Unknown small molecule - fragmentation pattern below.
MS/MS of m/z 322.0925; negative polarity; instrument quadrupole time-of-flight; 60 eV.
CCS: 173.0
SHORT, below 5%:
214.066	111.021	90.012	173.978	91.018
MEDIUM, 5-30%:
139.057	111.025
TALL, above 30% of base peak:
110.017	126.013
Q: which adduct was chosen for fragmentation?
[M-H]-
Neutral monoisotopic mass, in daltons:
323.0991
Which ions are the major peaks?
139.057 C8H8FO-; 111.025 C6H4FO-; 110.017 C6H3FO-
Suggest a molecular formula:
C16H18FNO3S
Groups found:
sulfonamide; benzene ring; aryl fluoride
Compound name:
3-ethoxy-4-fluoro-N-(1-phenylethyl)benzene-1-sulfonamide
Predicted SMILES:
c1c(S(=O)(=O)NC(C)c2ccccc2)ccc(F)c1OCC
